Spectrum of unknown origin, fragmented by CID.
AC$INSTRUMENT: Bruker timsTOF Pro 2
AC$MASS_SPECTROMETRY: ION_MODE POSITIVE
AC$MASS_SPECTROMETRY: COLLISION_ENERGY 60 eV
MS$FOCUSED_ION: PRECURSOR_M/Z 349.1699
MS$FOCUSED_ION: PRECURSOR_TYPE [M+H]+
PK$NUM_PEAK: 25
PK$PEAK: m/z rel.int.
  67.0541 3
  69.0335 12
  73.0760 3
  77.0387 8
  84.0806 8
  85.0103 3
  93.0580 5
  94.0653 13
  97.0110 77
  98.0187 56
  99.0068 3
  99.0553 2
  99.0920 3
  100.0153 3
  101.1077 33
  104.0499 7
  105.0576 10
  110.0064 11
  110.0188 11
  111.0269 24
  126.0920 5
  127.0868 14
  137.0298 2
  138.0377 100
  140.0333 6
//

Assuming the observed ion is [M+H]+, M is 349.1699 - 1.0073 = 348.1626 Da.
Candidates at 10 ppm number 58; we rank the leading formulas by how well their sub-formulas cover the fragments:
C14H25FN4O3S -1.5 ppm, 97%
C17H24N4O2S +1.8 ppm, 97%
C15H29N2O3PS -2.9 ppm, 94%
Parsimony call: C17H24N4O2S (+1.8 ppm, RDBE 8) beats C14H25FN4O3S, which covers the fragments equally but needs more heteroatom kinds.
Main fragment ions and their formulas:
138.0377 C7H8NS+, loss of C10H17N3O2
127.0868 C6H11N2O+, loss of C11H14N2OS
110.0188 C6H6S+, loss of C11H19N4O2
110.0064 C5H4NS+, loss of C12H21N3O2
101.1077 C5H13N2+, loss of C12H12N2O2S
94.0653 C6H8N+, loss of C11H17N3O2S
69.0335 C4H5O+, loss of C13H20N4OS
Putative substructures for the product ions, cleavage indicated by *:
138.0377 *Cc1nc(C2CC2)cs1
101.1077 *N1CCCN(*)CC1
69.0335 *C(=O)C1CC1
Compound: 4-cyclopropanecarbonyl-N-[(4-cyclopropyl-1,3-thiazol-2-yl)methyl]-1,4-diazepane-1-carboxamide. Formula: C17H24N4O2S. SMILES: O=C(NCc1nc(C2CC2)cs1)N1CCCN(C(=O)C2CC2)CC1.
